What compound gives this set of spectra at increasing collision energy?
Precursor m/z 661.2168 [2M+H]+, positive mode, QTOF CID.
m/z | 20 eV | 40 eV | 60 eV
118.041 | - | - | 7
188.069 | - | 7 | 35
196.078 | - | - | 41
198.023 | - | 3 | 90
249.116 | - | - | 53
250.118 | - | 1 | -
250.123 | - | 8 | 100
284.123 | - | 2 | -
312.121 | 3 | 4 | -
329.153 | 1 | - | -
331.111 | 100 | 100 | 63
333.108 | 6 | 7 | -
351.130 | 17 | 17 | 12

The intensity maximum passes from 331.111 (C17H19N2O3S+) at low energy to 250.123 (C17H16NO+) at high energy.
{"formula": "C17H18N2O3S", "smiles": "Cc1ccc(S(N)(=O)=O)c(C(=O)N2CCc3c(C)cccc32)c1"}
